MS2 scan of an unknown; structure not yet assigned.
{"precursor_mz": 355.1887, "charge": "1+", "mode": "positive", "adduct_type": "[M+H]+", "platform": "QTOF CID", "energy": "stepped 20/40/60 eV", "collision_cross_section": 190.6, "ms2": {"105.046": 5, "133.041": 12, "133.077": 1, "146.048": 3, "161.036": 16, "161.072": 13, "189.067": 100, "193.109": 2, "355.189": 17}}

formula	C18H22N6O2
name	1-ethyl-5-[4-(4-methyl-4H-1,2,4-triazol-3-yl)piperidine-1-carbonyl]-2,3-dihydro-1H-1,3-benzodiazol-2-one
smiles	CCn1c(=O)[nH]c2cc(C(=O)N3CCC(c4nncn4C)CC3)ccc21
